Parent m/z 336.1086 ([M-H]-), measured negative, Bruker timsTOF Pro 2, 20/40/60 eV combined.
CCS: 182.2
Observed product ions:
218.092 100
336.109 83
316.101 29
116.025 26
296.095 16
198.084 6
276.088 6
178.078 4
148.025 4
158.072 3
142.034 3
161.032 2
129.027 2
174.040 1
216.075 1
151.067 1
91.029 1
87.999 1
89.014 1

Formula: C15H14F3N5O. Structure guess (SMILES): N#Cc1c[nH]c(C(=O)N2CCCC(c3ncc(C(F)(F)F)[nH]3)C2)c1.
